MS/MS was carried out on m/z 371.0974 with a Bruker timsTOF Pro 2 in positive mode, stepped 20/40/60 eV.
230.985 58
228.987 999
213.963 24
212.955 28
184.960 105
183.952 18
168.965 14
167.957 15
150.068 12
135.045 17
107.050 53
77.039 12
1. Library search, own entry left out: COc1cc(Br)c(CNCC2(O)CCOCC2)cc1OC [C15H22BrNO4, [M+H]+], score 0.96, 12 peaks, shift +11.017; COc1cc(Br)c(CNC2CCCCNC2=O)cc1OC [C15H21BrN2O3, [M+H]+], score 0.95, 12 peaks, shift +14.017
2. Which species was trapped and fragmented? [M+H]+
3. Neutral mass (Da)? 370.0892
4. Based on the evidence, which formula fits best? C16H23BrN2O3
5. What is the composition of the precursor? C16H24BrN2O3+
6. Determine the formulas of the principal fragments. 228.987 C9H10BrO2+, 184.960 C7H6BrO+, 107.050 C7H7O+
7. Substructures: amide; methoxy; secondary amine; benzene ring; piperidine; aryl bromide
8. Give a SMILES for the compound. C(NC1CCN(C(C)=O)CC1)c1cc(OC)c(OC)cc1Br
9. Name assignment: 1-(4-{[(2-bromo-4,5-dimethoxyphenyl)methyl]amino}piperidin-1-yl)ethan-1-one
